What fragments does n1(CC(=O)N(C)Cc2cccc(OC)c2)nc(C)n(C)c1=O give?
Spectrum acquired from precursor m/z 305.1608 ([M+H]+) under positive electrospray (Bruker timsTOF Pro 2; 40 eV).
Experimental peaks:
m/z 121.065, int 1.00; m/z 91.055, int 0.26; m/z 77.039, int 0.07; m/z 78.047, int 0.04; m/z 126.067, int 0.03; m/z 106.042, int 0.03
CCS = 173.5
